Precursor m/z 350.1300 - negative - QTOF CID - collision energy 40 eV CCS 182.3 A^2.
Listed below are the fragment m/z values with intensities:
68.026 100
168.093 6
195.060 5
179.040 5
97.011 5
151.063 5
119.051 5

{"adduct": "[M+HCOO]-", "formula": "C14H19N5OS", "precursor_ion": "C15H20N5O3S-", "rdbe": "8", "smiles": "c12sccc1C(NC(=O)NC(C)Cn1cncn1)CCC2", "name": "1-(4,5,6,7-tetrahydro-1-benzothiophen-4-yl)-3-[1-(1H-1,2,4-triazol-1-yl)propan-2-yl]urea"}
